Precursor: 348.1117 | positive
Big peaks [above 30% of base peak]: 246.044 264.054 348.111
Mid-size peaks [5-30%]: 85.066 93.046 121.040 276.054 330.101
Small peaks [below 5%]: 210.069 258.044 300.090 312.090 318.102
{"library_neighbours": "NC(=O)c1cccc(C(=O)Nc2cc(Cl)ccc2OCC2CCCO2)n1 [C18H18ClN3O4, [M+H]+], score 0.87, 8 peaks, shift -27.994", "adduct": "[M+H]+", "formula": "C17H18ClN3O3", "groups": "amide; benzene ring; aryl chloride", "smiles": "Cc1cnc(C(=O)Nc2cc(Cl)ccc2OCC2CCOC2)cn1", "instrument": "Bruker timsTOF Pro 2", "collision_energy": "20 eV", "ccs": "178.7"}
